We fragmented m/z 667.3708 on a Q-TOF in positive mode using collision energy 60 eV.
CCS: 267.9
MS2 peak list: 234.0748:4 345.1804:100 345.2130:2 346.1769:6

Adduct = [2M+Na]+
Neutral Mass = 322.1906
Formula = C18H22N6
Fragments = 345.1804 C18H22N6Na+; 234.0748 C11H9N5Na+
Smiles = CN(C)C1CCC(Nc2cc(-c3ccccc3)nc3ncnn23)C1
